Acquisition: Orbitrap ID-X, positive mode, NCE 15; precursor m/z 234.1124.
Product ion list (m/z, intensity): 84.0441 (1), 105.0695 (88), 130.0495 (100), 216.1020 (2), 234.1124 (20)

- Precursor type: [M+H]+
- What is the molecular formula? C13H15NO3
- Translate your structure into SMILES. CC(c1ccccc1)N1CC(C(=O)O)CC1=O
